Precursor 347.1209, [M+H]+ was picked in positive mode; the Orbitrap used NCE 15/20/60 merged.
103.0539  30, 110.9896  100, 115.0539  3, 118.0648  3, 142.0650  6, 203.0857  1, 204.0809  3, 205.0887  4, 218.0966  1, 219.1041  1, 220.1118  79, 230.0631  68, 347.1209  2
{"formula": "C21H18N2OS", "smiles": "O=C(NCC(c1ccccc1)c1c[nH]c2ccccc12)c1cccs1", "name": "N-[2-(1H-indol-3-yl)-2-phenylethyl]thiophene-2-carboxamide"}
